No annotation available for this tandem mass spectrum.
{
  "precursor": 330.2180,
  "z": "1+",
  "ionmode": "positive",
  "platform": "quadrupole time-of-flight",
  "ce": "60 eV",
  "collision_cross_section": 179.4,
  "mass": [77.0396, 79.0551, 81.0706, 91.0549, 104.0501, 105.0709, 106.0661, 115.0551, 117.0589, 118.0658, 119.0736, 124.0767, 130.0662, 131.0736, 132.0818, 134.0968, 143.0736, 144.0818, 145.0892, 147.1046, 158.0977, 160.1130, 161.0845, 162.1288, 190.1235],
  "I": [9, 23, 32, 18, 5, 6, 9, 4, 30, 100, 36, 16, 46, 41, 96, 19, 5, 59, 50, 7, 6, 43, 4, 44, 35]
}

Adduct [M+H]+ -> M = 330.2180 - 1.0073 = 329.2107 Da
formula_candidates=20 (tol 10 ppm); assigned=C19H27N3O2; error=+1.2 ppm; rdbe=8
Fragments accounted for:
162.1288 C11H16N+, loss of C8H12N2O2
160.1130 C11H14N+, loss of C8H14N2O2
145.0892 C10H11N+, loss of C9H17N2O2
144.0818 C10H10N+, loss of C9H18N2O2
132.0818 C9H10N+, loss of C10H18N2O2
131.0736 C9H9N+, loss of C10H19N2O2
130.0662 C9H8N+, loss of C10H20N2O2
119.0736 C8H9N+, loss of C11H19N2O2
118.0658 C8H8N+, loss of C11H20N2O2
Structure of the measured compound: N-{1-[2-(morpholin-4-yl)phenyl]ethyl}-2-azabicyclo[4.1.0]heptane-2-carboxamide, C19H27N3O2, CC(NC(=O)N1CCCC2CC21)c1ccccc1N1CCOCC1.
